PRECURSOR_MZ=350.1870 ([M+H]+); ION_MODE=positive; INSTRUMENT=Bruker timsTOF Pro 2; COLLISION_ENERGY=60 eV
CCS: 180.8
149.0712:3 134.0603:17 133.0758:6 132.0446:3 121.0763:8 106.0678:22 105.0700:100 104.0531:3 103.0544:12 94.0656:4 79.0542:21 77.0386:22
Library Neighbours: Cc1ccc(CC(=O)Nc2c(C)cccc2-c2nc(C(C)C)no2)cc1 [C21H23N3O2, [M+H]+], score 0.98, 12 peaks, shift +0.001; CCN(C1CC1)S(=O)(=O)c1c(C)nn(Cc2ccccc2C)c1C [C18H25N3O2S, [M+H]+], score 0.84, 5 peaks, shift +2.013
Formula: C21H23N3O2
Fragments: 105.0700 C8H9+, 79.0542 C6H7+, 77.0386 C6H5+
Diagnostic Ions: 77.0386 = phenyl
Smiles: Cc1ccccc1CC(=O)Nc1c(C)cccc1-c1nc(C(C)C)no1
